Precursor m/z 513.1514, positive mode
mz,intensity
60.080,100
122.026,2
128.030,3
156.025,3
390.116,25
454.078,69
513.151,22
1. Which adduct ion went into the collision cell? [M+H]+
2. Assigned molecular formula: C24H22F2N6O3S
3. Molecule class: Organooxygen compounds / Carbonyl compounds
4. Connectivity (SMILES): CCN(C)S(=O)(=O)Nc1ccc(F)c(C(=O)c2c[nH]c3ncc(-c4cnc(C5CC5)nc4)cc23)c1F
5. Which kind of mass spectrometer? Orbitrap ID-X
6. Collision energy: NCE 20%
